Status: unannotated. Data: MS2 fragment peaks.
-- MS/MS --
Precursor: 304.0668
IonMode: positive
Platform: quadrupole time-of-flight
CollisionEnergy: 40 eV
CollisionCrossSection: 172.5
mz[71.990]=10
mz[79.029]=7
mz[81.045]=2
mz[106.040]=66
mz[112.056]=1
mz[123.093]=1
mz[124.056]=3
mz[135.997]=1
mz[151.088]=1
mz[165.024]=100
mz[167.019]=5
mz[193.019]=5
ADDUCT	[M+H]+
FORMULA	C13H10FN5OS
SMILES	c1(C#N)cnc(SCC(=O)Nc2ccc(F)cc2)nc1N
